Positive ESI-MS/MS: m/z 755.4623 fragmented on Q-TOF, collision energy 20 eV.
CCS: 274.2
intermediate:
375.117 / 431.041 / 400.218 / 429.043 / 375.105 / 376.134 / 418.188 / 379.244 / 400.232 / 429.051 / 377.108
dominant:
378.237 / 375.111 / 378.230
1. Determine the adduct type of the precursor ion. [2M+H]+
2. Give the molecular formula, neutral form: C21H29F2N3O
